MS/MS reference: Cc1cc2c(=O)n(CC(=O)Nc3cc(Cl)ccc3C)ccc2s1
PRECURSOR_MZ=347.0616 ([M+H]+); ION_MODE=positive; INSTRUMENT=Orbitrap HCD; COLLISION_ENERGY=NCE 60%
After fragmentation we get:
high (30-100%): 166.0320 [C8H8NOS+]	178.0320 [C9H8NOS+]
mid (5-30%): 148.0214 [C8H6NS+]
low (0-5%): 206.0269 [C10H8NO2S+]
